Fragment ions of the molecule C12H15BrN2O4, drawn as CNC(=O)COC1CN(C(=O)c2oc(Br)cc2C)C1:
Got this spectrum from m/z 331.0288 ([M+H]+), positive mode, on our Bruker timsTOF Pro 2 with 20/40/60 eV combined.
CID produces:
(72.0445, 9) = C3H6NO+
(128.0708, 8) = C6H10NO2+
(130.9494, 18) = C4H4Br+
(171.0770, 26) = C7H11N2O3+
(186.9393, 100) = C6H4BrO2+
(331.0293, 32) = C12H16BrN2O4+
CCS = 163.6
